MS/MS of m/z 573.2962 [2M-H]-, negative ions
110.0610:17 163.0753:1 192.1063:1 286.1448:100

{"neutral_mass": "287.1521", "formula": "C17H21NO3", "smiles": "Cc1cccc(CC(CNC(=O)C2CC=CC2)C(=O)O)c1", "instrument": "Bruker timsTOF Pro 2", "collision_energy": "40 eV", "ccs": "243.6"}
